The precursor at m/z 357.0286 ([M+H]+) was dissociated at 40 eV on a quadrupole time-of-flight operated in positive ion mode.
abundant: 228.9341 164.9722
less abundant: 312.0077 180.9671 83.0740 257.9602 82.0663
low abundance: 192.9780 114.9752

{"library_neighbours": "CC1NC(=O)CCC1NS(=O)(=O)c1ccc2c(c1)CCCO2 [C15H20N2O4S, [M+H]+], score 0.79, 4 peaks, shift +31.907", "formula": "C12H12ClF3N2O3S", "fragments": "312.0077 C11H10ClF3NO2S+, 228.9341 C6HClF3O2S+, 83.0740 C5H9N+", "smiles": "C1(C(N)=O)CCN(S(=O)(=O)c2c(F)cc(F)c(Cl)c2F)CC1"}
